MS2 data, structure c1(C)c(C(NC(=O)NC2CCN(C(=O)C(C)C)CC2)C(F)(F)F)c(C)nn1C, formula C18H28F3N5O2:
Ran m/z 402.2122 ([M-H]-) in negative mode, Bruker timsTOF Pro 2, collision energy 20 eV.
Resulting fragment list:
strong (>30%): 186.0850 382.2049
medium (5-30%): 125.0721 125.0743 134.0698 134.0743 402.2066
